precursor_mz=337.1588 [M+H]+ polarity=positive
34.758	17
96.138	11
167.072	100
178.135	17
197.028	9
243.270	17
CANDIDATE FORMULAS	C17H24N2O3S (+2.3 ppm), C15H29O4PS (-2.7 ppm), C16H27Cl2FN2 (-6.0 ppm), C14H20N6O4 (-9.2 ppm), C13H26ClN4O2P (+9.9 ppm); 51 CHNOPSFCl formulas within 10 ppm
FORMULA	C17H24N2O3S
SMILES	O=C(NC1CCS(=O)(=O)C1)N1CCCCC1Cc1ccccc1
INSTRUMENT	Bruker timsTOF Pro 2
COLLISION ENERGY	40 eV
